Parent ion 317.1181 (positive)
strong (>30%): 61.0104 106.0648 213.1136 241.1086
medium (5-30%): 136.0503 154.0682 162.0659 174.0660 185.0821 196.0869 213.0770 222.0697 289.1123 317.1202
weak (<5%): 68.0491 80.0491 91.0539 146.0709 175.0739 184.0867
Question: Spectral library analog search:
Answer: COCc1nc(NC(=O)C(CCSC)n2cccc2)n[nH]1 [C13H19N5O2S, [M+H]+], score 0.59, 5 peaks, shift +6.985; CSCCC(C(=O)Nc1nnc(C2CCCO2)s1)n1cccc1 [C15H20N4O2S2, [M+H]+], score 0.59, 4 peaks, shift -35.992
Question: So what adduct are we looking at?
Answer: [M+H]+
Question: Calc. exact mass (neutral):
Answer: 316.1106
Question: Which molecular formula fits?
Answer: C14H16N6OS
Question: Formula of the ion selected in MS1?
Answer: C14H17N6OS+
Question: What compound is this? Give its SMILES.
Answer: CSCCC(C(=O)Nc1ccn2nnnc2c1)n1cccc1
Question: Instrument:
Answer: Orbitrap ID-X
Question: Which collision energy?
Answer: NCE 20%
